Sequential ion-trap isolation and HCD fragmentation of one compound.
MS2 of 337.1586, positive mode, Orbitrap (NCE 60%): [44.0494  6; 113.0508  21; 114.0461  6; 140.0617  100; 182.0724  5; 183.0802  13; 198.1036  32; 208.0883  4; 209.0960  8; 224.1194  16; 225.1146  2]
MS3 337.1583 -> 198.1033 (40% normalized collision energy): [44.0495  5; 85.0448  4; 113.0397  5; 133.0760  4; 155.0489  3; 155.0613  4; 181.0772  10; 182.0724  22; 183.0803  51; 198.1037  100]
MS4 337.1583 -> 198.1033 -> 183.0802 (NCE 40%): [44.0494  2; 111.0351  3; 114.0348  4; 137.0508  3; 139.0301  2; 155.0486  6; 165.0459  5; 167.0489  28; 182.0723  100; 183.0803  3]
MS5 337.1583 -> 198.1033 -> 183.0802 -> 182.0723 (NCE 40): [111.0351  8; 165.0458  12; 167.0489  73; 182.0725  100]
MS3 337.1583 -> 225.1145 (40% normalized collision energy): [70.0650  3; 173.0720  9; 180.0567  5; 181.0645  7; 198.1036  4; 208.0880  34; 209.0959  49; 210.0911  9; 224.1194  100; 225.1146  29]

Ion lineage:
C15H19F2N6O+ -(C6H6FN3)-> C9H13FN3O+ -(CH3)-> C8H10FN3O+ -(H)-> C8H9FN3O+
C15H19F2N6O+ -(C5H5FN2)-> C10H14FN4O+
Adduct: [M+H]+
Formula: C15H18F2N6O
Name: 5-fluoro-2-[4-(5-fluoropyrimidin-4-yl)piperazin-1-yl]-6-(propan-2-yl)-3,4-dihydropyrimidin-4-one
Smiles: CC(C)c1nc(N2CCN(c3ncncc3F)CC2)[nH]c(=O)c1F
